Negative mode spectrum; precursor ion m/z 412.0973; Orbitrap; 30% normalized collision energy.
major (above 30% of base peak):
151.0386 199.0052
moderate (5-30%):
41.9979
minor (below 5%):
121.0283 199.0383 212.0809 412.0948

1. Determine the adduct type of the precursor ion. [M-H]-
2. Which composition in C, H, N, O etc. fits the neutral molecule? C20H19N3O5S
3. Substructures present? ester; methoxy; aniline nitrogen; sulfonamide; benzene ring
4. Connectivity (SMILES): COC(=O)c1ccc(S(=O)(=O)Nc2ccccc2Cc2nc(C3CC3)no2)cc1
